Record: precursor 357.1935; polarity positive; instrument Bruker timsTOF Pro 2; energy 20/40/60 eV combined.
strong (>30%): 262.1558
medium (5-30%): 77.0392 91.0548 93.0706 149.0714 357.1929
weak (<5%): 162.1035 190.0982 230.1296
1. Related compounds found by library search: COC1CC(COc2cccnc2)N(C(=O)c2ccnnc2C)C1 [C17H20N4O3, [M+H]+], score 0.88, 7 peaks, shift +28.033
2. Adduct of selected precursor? [M+H]+
3. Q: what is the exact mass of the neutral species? 356.1848
4. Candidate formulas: C18H32Cl2F2 (+3.7 ppm), C19H24N4O3 (+3.9 ppm), C16H30F2O4S (+8.2 ppm); 48 CHNOPSFCl formulas within 10 ppm
5. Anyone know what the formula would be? C19H24N4O3
6. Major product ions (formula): 262.1558 C14H20N3O2+, 149.0714 C8H9N2O+
7. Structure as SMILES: CCc1nnc(C)cc1C(=O)N1CC(OC)CC1COc1cccnc1
8. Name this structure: 3-ethyl-4-[(2S,4R)-4-methoxy-2-[(pyridin-3-yloxy)methyl]pyrrolidine-1-carbonyl]-6-methylpyridazine
